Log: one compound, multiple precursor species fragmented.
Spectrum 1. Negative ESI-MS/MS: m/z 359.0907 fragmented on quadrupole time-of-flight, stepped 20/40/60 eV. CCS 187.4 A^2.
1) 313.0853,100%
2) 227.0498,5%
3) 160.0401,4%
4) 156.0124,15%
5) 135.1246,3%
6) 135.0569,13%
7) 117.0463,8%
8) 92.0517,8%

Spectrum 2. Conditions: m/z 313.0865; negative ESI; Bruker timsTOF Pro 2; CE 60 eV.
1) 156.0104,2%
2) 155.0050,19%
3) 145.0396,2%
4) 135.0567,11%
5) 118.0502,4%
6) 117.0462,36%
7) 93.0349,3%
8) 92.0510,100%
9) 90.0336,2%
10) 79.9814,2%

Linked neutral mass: 314.0925 from 359.0907 as [M+HCOO]-, 314.0938 from 313.0865 as [M-H]-
FORMULA: C13H18N2O5S
FRAGMENTS: from the [M-H]- precursor, 155.0050 C6H5NO2S-, 92.0510 C6H6N-
SMILES: CCOC(=O)C(C)CNC(=O)c1ccc(S(N)(=O)=O)cc1
